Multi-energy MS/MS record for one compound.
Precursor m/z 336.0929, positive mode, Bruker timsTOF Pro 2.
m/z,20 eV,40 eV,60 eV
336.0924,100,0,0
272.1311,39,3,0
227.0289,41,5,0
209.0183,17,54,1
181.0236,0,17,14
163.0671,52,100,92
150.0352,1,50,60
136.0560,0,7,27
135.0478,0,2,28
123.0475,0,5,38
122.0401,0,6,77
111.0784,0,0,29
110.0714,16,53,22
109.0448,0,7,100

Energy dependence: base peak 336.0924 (C14H15FN5O2S+) at low CE -> 109.0448 (C7H6F+) at high CE.
Which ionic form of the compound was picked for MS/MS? [M+H]+. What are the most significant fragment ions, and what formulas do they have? 227.0289 C9H8FN2O2S+; 209.0183 C9H6FN2OS+; 181.0236 C8H6FN2S+; 163.0671 C9H8FN2+; 110.0714 C5H8N3+; 109.0448 C7H6F+. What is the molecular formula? C14H14FN5O2S. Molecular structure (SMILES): c1cc(F)cc(-n2ccnc2S(=O)(=O)Cc2n[nH]c(CC)n2)c1.
